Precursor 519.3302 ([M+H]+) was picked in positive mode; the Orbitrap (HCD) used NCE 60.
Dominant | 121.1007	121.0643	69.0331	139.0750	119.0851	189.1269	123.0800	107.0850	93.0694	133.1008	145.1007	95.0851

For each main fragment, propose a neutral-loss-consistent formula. 121.1007 C9H13+, 121.0643 C8H9O+, 69.0331 C4H5O+
Which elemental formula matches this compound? C30H46O7
What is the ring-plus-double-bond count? 8
Which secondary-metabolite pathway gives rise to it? Terpenoids > Triterpenoids
SMILES: O=C(CC(C)C(=O)O)CC(C)C1CC(O)C2(C)C3=C(C(=O)CC12C)C1(C)CCC(O)C(C)(C)C1CC3O
Annotated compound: Ganoderic Acid C2
